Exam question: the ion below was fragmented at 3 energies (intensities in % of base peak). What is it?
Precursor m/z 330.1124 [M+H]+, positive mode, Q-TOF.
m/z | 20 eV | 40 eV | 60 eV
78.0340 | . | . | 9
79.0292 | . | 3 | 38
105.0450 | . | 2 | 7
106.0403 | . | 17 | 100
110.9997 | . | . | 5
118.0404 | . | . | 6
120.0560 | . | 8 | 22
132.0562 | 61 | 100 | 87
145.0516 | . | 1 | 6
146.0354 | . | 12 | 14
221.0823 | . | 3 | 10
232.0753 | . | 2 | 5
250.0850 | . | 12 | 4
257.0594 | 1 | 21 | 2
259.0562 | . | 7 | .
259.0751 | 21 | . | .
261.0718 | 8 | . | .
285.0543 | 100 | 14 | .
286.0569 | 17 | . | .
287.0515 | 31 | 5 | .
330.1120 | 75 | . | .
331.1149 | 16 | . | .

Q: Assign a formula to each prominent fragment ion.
285.0543 C14H10ClN4O+, 259.0751 C13H12ClN4+, 257.0594 C13H10ClN4+, 221.0823 C13H9N4+, 132.0562 C7H6N3+, 120.0560 C6H6N3+
Formula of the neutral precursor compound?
C16H16ClN5O
SMILES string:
CCNC(=O)c1cc(Cl)ccc1NCc1cn2cccnc2n1
